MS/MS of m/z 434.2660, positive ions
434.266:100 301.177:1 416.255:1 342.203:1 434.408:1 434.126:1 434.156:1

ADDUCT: [M+H]+
CANDIDATE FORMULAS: C20H36FN3O6 (-0.2 ppm), C24H31N7O (-0.7 ppm), C23H35F4NO2 (-3.9 ppm), C18H36ClN7O3 (+4.4 ppm), C17H36N7O4P (+4.8 ppm); 34 CHNOPSFCl formulas within 5 ppm
FORMULA: C24H31N7O
SMILES: c1cccc(CN2CCN(C(=O)c3nc(N4CCC(C)CC4)c4cnn(C)c4n3)CC2)c1
INSTRUMENT: Orbitrap ID-X
COLLISION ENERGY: 20% (normalized)
